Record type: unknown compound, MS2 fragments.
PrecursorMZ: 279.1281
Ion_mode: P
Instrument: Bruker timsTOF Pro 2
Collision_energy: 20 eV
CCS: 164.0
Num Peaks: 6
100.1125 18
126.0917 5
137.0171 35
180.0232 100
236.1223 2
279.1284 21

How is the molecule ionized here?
[M+H]+
What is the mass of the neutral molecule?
278.1201
What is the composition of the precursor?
C13H19N4OS+
Which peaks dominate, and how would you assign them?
180.0232 C7H6N3OS+; 137.0171 C6H5N2S+; 126.0917 C7H12NO+; 100.1125 C6H14N+
Note: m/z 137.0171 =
C6H5N2S+
Neutral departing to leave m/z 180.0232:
C6H13N
Which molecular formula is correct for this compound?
C13H18N4OS
double_bond_equivalents:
7
Can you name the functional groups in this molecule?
urea; imidazole; thiazole
Compound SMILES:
O=C(NCc1cn2ccsc2n1)N1CCCCCC1
